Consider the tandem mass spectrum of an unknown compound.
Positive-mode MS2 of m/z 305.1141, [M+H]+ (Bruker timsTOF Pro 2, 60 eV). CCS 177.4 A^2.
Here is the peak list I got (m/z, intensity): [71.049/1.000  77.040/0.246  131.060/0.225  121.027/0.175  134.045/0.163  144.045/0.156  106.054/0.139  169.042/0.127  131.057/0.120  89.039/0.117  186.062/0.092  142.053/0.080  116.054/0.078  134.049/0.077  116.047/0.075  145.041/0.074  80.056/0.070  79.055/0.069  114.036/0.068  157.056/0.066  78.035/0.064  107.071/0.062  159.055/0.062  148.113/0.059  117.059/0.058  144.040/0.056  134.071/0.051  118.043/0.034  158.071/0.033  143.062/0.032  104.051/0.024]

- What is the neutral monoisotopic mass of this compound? 304.1059
- Precursor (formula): C15H17N2O5+
- Main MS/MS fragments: 131.060 C8H7N2+, 77.040 C6H5+, 71.049 C4H7O+
- Formula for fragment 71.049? C4H7O+
- Single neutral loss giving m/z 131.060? C7H10O5
- Any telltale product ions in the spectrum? 77.040 = phenyl
- Which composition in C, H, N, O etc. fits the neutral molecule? C15H16N2O5
- What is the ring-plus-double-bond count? 9
- Functional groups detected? ester; methoxy; benzene ring
- What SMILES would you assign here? COC(=O)COc1ccc(-c2noc(C3CCCO3)n2)cc1
- Identity: methyl 2-{4-[5-(oxolan-2-yl)-1,2,4-oxadiazol-3-yl]phenoxy}acetate
